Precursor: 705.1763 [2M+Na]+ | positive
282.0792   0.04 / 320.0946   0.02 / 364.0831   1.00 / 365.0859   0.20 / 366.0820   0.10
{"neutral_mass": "341.0933", "formula": "C15H19NO6S", "fragments": "364.0831 C15H19NNaO6S+, 282.0792 C13H16NO4S+", "groups": "carboxylic acid; sulfonamide; benzene ring; piperidine", "smiles": "O=C(O)CC1CCCCN1S(=O)(=O)c1cccc2c1OCCO2", "instrument": "Bruker timsTOF Pro 2", "collision_energy": "60 eV", "ccs": "250.9"}
